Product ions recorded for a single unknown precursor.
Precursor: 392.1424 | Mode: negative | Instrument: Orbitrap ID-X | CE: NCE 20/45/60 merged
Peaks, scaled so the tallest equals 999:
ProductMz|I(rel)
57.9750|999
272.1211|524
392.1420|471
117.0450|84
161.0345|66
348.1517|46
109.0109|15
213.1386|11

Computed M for [M-H]-: 392.1424 + 1.0073 = 393.1497
Within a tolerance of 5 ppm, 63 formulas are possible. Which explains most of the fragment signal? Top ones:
C17H24ClN7S -1.4 ppm, 94%
C14H27N5O4S2 -2.0 ppm, 96%
C12H21F2N9O2S -2.6 ppm, 100%
C18H19N9S +3.2 ppm, 94%
C22H23N3O2S -3.6 ppm, 100%
Tie-break: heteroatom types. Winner C22H23N3O2S (-3.6 ppm, RDBE 13); runner-up C12H21F2N9O2S needs more element kinds.
What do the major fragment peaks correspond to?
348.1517 C21H22N3S-, loss of carbon dioxide (CO2)
272.1211 C15H18N3S-, loss of C7H4O2
117.0450 C7H5N2-, loss of C15H17NO2S
57.9750 CNS-, loss of C21H22N2O2
ID: c1ccc(C)cc1NC1=NC(=S)N(c2cccc(C(=O)O)c2)C12CCCCC2  FORMULA: C22H23N3O2S
